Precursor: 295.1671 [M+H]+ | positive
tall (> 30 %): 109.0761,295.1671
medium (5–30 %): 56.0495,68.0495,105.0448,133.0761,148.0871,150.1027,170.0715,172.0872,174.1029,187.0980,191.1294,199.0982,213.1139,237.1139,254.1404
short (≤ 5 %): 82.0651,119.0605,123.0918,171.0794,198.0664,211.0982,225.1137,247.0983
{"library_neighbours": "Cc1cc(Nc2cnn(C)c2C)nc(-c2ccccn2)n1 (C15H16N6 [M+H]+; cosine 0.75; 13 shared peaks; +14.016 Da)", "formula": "C16H18N6", "fragments": "187.0980 C10H11N4+; 109.0761 C6H9N2+; 105.0448 C6H5N2+", "groups": "pyridine, pyrazole, pyrimidine", "smiles": "c1(Nc2c(C)nn(C)c2C)cc(C)nc(-c2cccnc2)n1", "instrument": "Orbitrap ID-X", "collision_energy": "NCE 45%"}
